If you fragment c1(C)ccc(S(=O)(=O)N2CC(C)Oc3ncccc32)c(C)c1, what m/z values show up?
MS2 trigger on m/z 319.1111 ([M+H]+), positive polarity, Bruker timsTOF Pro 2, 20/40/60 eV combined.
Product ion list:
5 to 30%:
67.0415 [C4H5N+] 80.0494 [C5H6N+] 94.0289 [C5H4NO+] 108.0446 [C6H6NO+] 120.0448 [C7H6NO+] 121.0408 [C6H5N2O+] 123.0659 149.0715 [C8H9N2O+]
over 30%:
95.0369 [C5H5NO+] 109.0525 [C6H7NO+] 150.0794 [C8H10N2O+] 319.1118 [C16H19N2O3S+]
CCS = 170.2
